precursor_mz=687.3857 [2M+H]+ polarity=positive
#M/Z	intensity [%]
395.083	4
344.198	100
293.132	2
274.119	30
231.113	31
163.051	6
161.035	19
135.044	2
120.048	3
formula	C19H25N3O3
precursor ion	C38H51N6O6+
fragments	344.198 C19H26N3O3+; 274.119 C14H16N3O3+; 231.113 C13H15N2O2+; 163.051 C8H7N2O2+; 161.035 C8H5N2O2+
smiles	CC(C)(C)Cn1c(=O)[nH]c2cccc(C(=O)N3CCC4(COC4)C3)c21
name	1-(2,2-dimethylpropyl)-7-{2-oxa-6-azaspiro[3.4]octane-6-carbonyl}-2,3-dihydro-1H-1,3-benzodiazol-2-one
instrument	Bruker timsTOF Pro 2
collision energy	20/40/60 eV combined
ccs	254.9
